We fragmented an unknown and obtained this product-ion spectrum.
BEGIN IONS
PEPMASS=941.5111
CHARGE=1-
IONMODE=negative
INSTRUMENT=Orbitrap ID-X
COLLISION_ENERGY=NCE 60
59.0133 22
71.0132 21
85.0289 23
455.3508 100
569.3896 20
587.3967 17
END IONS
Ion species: [M+HCOO]-. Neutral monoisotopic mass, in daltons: 896.5133. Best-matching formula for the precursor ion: C48H77O18-. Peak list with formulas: 455.3508 C30H47O3-, 85.0289 C4H5O2-, 71.0132 C3H3O2-, 59.0133 C2H3O2-. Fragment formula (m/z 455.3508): C30H47O3-. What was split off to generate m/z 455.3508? C18H30O15. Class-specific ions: 59.0133 = acetate or sugar cross-ring ion. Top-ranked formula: C47H76O16. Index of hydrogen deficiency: 10. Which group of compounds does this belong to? Lipids and lipid-like molecules > Prenol lipids > Triterpenoids. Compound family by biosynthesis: Terpenoids / Triterpenoids / Oleanane triterpenoids. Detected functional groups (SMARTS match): carboxylic acid, alcohol, glycoside. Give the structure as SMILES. CC1OC(OC2C(OC3CCC4(C)C(CCC5(C)C4CC=C4C6CC(C)(C)CCC6(C(=O)O)CCC45C)C3(C)C)OCC(OC3OC(CO)C(O)C(O)C3O)C2O)C(O)C(O)C1O. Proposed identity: Hederacolchiside A1.
